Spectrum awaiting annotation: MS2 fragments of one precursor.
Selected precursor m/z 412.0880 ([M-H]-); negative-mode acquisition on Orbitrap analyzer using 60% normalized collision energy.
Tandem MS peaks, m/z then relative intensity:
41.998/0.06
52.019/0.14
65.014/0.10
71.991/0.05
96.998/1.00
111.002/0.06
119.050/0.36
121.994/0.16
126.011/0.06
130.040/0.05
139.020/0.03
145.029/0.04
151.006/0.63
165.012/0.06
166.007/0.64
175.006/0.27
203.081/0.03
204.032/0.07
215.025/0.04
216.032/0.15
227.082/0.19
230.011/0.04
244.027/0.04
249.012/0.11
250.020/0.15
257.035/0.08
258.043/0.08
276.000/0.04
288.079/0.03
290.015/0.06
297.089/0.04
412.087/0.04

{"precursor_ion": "C21H19ClN3O2S-", "formula": "C21H20ClN3O2S", "rdbe": "13", "groups": "amide; methoxy; thioether; benzene ring; pyrazole; aryl chloride", "smiles": "COc1ccc(CCC(=O)Nc2c3c(nn2-c2ccc(Cl)cc2)CSC3)cc1"}
